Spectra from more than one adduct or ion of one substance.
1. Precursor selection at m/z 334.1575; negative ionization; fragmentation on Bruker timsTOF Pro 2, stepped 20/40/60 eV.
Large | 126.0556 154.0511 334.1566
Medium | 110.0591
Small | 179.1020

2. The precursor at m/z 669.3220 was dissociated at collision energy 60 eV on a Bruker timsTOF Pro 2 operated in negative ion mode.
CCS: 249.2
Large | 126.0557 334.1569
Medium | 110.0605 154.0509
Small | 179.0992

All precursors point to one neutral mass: 335.1648 from 334.1575 as [M-H]-; 335.1646 from 669.3220 as [2M-H]-.
Empirical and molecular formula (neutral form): C17H22FN3O3
Identify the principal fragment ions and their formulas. from the [M-H]- precursor, 154.0511 C7H8NO3-; 126.0556 C6H8NO2-
Please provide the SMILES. O=C(O)C1CCCN1CC(=O)N1CCN(c2ccc(F)cc2)CC1
